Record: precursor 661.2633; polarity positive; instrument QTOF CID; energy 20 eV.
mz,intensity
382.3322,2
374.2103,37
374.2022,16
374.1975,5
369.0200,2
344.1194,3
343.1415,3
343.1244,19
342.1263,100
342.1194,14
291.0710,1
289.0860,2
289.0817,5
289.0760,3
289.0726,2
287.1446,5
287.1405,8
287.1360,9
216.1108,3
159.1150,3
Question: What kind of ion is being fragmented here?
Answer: [2M+Na]+
Question: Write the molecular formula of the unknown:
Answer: C16H21N3O2S
Question: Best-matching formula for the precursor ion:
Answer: C32H42N6NaO4S2+
Question: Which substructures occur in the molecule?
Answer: alcohol, urea, benzene ring, thiazole
Question: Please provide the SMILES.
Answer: Cc1nc(CNC(=O)NC(CO)Cc2ccccc2)sc1C
Question: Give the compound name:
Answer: 3-[(4,5-dimethyl-1,3-thiazol-2-yl)methyl]-1-(1-hydroxy-3-phenylpropan-2-yl)urea
